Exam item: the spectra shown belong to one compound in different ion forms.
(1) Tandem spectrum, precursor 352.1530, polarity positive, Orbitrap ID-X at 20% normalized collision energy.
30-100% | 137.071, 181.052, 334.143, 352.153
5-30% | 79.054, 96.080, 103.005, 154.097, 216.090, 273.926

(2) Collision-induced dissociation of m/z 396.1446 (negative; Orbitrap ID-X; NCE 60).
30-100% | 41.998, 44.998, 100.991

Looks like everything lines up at 351.1457 from 352.1530 as [M+H]+; 351.1464 from 396.1446 as [M+HCOO]- neutral.
Question: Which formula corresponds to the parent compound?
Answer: C16H22ClN5O2
Question: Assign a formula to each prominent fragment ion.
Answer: from the [M+H]+ precursor, 334.143 C16H21ClN5O+, 181.052 C9H10ClN2+, 154.097 C7H12N3O+, 137.071 C7H9N2O+, 79.054 C6H7+
Question: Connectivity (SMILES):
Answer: Cc1cc(CC(=O)NC2CC(Cn3cc(Cl)cn3)CC2O)n(C)n1
